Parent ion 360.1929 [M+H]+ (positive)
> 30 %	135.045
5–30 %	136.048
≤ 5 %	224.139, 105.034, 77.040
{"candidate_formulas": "C19H25N3O4 (+3.1 ppm), C14H26ClN7O2 (+5.5 ppm), C14H23F2N7O2 (-7.0 ppm), C17H24F3N3O2 (+9.9 ppm); 50 CHNOPSFCl formulas within 10 ppm", "formula": "C19H25N3O4", "fragments": "224.139 C11H18N3O2+; 135.045 C8H7O2+", "groups": "alcohol; tertiary amine; benzene ring; piperidine; pyrazole", "smiles": "C1Oc2ccc(COCC(O)CN3CCC(c4ccn[nH]4)CC3)cc2O1", "instrument": "Bruker timsTOF Pro 2", "collision_energy": "40 eV", "ccs": "178.6"}
